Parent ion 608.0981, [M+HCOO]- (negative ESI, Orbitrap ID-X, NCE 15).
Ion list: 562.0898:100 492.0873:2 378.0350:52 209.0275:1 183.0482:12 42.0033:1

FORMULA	C25H20F7NO4S
FRAGMENTS	183.0482 C9H11O2S-
RDBE	13
SMILES	C(O)(c1ccc(-c2ccc(NC(=O)Cc3ccc(S(=O)(=O)CC)cc3)cc2)c(F)c1)(C(F)(F)F)C(F)(F)F
